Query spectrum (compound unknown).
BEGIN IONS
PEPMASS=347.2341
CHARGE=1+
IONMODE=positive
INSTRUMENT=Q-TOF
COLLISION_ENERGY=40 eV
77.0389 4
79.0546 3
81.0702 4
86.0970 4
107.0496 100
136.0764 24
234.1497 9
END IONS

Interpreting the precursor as [M+H]+ gives M = 347.2341 - 1.0073, i.e. 346.2268 Da.
Candidates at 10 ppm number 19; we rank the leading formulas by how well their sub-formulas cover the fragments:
C13H30N8OS +1.4 ppm, 100%
C20H30N2O3 +3.4 ppm, 100%
C13H27FN8O2 +7.9 ppm, 100%
Fragment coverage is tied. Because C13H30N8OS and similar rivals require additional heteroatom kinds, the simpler C20H30N2O3 is chosen (+3.4 ppm; RDBE 7).
Assign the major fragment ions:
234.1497 C14H20NO2+, loss of C6H11NO
136.0764 C8H10NO+, loss of C12H21NO2
107.0496 C7H7O+, loss of C13H24N2O2
86.0970 C5H12N+, loss of C15H19NO3
81.0702 C6H9+, loss of C14H22N2O3
77.0389 C6H5+, loss of C14H26N2O3; phenyl
Proposed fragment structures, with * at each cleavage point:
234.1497 *CN(Cc1cccc(O)c1)C1CCC(O)CC1
136.0764 *CN(*)Cc1cccc(O)c1
107.0496 *Cc1cccc(O)c1
86.0970 *N(C)CC1CC1
Matched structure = N-(cyclopropylmethyl)-2-[(4-hydroxycyclohexyl)[(3-hydroxyphenyl)methyl]amino]-N-methylacetamide, C20H30N2O3, CN(CC1CC1)C(=O)CN(Cc1cccc(O)c1)C1CCC(O)CC1
